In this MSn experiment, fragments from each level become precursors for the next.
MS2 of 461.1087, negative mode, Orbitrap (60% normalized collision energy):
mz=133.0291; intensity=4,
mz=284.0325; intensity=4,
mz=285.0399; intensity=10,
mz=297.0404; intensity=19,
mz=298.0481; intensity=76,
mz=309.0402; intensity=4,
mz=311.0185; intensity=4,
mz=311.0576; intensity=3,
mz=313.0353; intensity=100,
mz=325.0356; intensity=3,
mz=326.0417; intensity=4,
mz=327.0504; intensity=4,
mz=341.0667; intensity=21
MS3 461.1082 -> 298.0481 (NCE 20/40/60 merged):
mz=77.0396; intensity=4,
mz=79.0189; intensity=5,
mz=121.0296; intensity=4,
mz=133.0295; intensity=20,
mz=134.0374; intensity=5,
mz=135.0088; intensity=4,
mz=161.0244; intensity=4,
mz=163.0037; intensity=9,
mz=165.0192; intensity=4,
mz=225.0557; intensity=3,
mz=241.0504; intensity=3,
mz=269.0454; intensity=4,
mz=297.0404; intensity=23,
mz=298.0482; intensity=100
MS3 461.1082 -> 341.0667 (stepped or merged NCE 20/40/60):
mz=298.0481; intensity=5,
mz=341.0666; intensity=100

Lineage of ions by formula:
C22H21O11- -(C6H11O5)-> C16H10O6-
C22H21O11- -(C4H8O4)-> C18H13O7-
Which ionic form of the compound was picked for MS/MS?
[M-H]-
Determine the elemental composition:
C22H22O11
Which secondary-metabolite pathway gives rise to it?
Shikimates and Phenylpropanoids; Flavonoids; Flavones
Connectivity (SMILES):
COc1cc2oc(-c3ccc(O)c(O)c3)cc(=O)c2c(O)c1C1OC(CO)C(O)C(O)C1O
Name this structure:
Swertiajaponin
Source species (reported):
Swertia japonica, Swertia leducii, Knautia montana, Cephalaria leucantha and 3 more
